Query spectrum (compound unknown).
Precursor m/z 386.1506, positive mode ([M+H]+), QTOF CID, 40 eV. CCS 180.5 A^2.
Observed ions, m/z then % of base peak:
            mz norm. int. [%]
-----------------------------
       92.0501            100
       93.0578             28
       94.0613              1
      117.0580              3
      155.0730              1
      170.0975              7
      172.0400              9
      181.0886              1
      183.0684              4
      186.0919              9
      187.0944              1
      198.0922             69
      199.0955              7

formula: C23H19N3O3
smiles: O=C(NCc1ccc(OCc2ccccn2)cc1)c1c[nH]c(=O)c2ccccc12
